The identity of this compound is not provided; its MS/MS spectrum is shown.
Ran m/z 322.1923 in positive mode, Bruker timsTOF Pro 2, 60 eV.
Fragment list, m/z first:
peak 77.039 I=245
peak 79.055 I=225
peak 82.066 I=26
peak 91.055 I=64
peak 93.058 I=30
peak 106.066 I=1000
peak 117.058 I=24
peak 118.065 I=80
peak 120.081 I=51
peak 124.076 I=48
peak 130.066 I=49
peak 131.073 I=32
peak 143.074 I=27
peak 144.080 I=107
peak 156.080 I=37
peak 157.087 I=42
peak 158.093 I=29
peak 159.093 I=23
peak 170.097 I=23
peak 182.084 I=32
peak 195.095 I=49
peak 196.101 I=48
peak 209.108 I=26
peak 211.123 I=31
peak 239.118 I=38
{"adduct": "[M+H]+", "formula": "C20H23N3O", "rdbe": "11", "groups": "amide, tertiary amine, benzene ring, pyridine, pyrrolidine", "name": "9-(4-ethylpyridine-2-carbonyl)-3,9-diazatricyclo[8.4.0.0,3,7]tetradeca-1(14),10,12-triene", "smiles": "CCc1ccnc(C(=O)N2CC3CCCN3Cc3ccccc32)c1"}
